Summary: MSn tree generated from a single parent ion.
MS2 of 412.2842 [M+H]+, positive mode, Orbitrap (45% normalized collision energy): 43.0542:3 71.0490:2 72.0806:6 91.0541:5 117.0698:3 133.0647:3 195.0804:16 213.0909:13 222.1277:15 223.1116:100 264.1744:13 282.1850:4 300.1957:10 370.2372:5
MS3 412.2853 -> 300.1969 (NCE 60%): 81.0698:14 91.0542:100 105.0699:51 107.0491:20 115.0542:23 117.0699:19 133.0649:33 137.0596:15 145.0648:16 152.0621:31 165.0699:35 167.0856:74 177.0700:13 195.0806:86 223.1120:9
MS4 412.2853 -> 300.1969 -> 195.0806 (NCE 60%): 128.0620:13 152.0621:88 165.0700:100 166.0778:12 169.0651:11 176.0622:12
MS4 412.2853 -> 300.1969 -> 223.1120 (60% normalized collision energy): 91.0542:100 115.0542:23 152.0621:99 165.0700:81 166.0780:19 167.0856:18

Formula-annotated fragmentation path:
C26H38NO3+ -(C7H12O)-> C19H26NO2+ -(C5H15NO)-> C14H11O+
C26H38NO3+ -(C7H12O)-> C19H26NO2+ -(C3H11NO)-> C16H15O+
Formula	C26H37NO3
Class	Benzenoids > Benzene and substituted derivatives > Diphenylmethanes
Smiles	CC(C)C(=O)Oc1ccc(CO)cc1C(CCN(C(C)C)C(C)C)c1ccccc1
Name	Fesoterodine
